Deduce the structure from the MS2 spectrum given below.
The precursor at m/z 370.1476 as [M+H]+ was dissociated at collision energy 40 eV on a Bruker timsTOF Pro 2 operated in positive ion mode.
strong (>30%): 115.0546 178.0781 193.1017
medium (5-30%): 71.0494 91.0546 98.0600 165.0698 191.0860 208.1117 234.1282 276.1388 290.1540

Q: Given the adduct [M+H]+, what is the neutral mass? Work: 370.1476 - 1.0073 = 369.1403 Da.
Mass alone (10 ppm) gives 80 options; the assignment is C21H23NO3S, error +1.2 ppm, RDBE 11.
Main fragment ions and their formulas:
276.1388 C19H18NO+, loss of C2H6O2S
234.1282 C17H16N+, loss of C4H8O3S
208.1117 C15H14N+, loss of C6H10O3S
193.1017 C15H13+, loss of C6H11NO3S
178.0781 C14H10+, loss of C7H14NO3S
115.0546 C9H7+, loss of C12H17NO3S
91.0546 C7H7+, loss of C14H17NO3S; benzyl/tropylium
Interpreted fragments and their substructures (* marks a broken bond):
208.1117 *N1Cc2ccccc2C(c2ccccc2)C1
193.1017 *Cc1ccccc1C(C*)c1ccccc1
Final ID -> CS(=O)(=O)C1(C(=O)N2Cc3ccccc3C(c3ccccc3)C2)CCC1 | C21H23NO3S
Alternative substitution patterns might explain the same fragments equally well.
